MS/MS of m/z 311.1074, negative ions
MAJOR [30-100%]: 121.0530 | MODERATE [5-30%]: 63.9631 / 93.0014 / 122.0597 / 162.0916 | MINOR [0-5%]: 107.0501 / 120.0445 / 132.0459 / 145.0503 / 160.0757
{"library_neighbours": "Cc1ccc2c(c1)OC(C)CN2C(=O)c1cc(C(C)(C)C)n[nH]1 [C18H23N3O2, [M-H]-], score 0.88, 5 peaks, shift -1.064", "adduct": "[M-H]-", "neutral_mass": "312.1144", "candidate_formulas": "C14H20N2O4S (+1.0 ppm), C13H18FN4O2P (-1.5 ppm), C12H17FN6OS (-7.0 ppm); 51 CHNOPSFCl formulas within 10 ppm", "formula": "C14H20N2O4S", "fragments": "121.0530 C7H7NO-, 93.0014 C2H5O2S-, 63.9631 O2S-", "groups": "amide; sulfonamide; benzene ring", "smiles": "CCS(=O)(=O)NCC(=O)N1CC(C)Oc2cc(C)ccc21", "instrument": "Bruker timsTOF Pro 2", "collision_energy": "60 eV", "ccs": "172.1"}
